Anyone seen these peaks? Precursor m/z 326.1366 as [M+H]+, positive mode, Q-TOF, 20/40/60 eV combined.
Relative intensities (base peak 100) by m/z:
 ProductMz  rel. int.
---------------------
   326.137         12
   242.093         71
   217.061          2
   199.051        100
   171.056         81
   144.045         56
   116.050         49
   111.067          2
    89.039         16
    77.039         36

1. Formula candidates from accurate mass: C15H15N7O2 (+1.8 ppm), C13H25FNO3PS (+5.1 ppm), C12H25ClN3O3P (-8.9 ppm); 48 CHNOPSFCl formulas within 10 ppm
2. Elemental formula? C15H15N7O2
3. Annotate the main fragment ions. 242.093 C13H12N3O2+, 199.051 C11H7N2O2+, 171.056 C10H7N2O+, 77.039 C6H5+
4. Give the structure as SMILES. CC(NC(=O)c1cnc(Oc2ccccc2)cn1)c1nnnn1C
5. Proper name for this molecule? N-[1-(1-methyl-1H-1,2,3,4-tetrazol-5-yl)ethyl]-5-phenoxypyrazine-2-carboxamide
